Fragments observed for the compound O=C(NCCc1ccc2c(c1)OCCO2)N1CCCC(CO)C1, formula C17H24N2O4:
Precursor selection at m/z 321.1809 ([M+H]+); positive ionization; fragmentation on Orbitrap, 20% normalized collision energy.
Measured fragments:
+++ (30-100%): 116.1070, 142.0864, 321.1813
++ (5-30%): 163.0756, 180.1022, 98.0964, 88.0394
